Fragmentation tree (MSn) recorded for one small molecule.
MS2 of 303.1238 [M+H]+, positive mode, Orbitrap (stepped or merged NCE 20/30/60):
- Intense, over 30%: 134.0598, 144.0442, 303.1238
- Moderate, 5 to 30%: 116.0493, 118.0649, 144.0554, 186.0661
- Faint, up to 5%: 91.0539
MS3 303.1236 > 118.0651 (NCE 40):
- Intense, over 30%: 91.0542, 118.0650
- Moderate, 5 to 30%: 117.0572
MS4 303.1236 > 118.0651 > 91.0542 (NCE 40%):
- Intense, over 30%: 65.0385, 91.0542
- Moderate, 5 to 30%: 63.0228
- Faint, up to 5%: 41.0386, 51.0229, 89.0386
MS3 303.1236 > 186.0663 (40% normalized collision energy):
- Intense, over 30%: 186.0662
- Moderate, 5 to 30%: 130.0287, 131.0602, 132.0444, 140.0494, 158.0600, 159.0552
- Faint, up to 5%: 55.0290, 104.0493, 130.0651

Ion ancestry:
C18H15N4O+ -(C10H7N3O)-> C8H8N+ -(CHN)-> C7H7+
C18H15N4O+ -(C8H7N)-> C10H8N3O+
State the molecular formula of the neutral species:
C18H14N4O
Proposed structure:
O=C(Nc1cn[nH]c1-c1ccccc1)c1ccc2[nH]ccc2c1
